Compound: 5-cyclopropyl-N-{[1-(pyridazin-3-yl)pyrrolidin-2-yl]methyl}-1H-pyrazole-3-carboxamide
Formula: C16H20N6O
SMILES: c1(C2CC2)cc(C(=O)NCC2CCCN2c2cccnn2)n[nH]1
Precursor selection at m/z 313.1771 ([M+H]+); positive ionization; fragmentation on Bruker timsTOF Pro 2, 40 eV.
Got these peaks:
108.0563: 0.42 (C5H6N3+)
120.0563: 0.05 (C6H6N3+)
134.0718: 0.09 (C7H8N3+)
135.0561: 0.19 (C7H7N2O+)
162.1031: 1.00 (C9H12N3+)
179.1296: 0.02 (C9H15N4+)
313.1779: 0.03 (C16H21N6O+)
